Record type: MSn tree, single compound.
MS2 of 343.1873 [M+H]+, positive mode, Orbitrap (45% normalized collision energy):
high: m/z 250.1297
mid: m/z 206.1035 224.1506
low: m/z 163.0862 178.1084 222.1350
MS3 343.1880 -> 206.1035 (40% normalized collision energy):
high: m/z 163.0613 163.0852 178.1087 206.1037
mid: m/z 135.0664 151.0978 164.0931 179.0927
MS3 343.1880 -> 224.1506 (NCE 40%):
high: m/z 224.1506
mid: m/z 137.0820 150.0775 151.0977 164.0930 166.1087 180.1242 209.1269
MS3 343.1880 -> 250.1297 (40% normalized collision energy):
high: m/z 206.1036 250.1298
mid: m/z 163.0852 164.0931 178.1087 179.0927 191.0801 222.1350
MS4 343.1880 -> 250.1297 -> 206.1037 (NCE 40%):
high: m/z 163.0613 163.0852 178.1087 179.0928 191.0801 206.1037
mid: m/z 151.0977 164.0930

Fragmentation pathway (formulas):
C17H23N6O2+ -(C8H11NO)-> C9H12N5O+
C17H23N6O2+ -(C7H5NO)-> C10H18N5O+
C17H23N6O2+ -(C6H7N)-> C11H16N5O2+ -(C2H4O)-> C9H12N5O+
Q: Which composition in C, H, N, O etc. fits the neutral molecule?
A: C17H22N6O2
Q: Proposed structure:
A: CN(C)c1nc(N2CCOCC2)ncc1NC(=O)Nc1ccccc1
